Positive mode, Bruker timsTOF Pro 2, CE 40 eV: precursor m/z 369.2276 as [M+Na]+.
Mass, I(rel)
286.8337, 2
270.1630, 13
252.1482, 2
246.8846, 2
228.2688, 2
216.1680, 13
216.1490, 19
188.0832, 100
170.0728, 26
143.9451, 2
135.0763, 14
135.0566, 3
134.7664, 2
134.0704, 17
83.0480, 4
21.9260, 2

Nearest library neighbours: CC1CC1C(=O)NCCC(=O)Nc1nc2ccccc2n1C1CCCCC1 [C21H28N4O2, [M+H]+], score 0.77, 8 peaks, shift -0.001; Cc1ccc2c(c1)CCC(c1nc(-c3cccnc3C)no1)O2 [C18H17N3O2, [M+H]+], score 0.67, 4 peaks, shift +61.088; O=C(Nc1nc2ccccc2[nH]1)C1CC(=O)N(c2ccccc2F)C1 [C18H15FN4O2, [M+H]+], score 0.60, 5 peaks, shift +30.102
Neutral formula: C19H30N4O2
Notes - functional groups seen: amide; tertiary amine; pyridine; piperazine
Tentative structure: CN(C)Cc1ccc(N2CCN(C(=O)CC3CCCCO3)CC2)nc1
